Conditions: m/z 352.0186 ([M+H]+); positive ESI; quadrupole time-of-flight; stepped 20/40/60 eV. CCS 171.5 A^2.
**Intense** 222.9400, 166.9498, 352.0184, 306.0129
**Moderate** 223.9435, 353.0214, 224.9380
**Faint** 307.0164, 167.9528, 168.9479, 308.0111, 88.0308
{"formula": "C15H14BrNO4", "smiles": "CC1(C(=O)O)CCN(C(=O)c2cc3cccc(Br)c3o2)C1"}
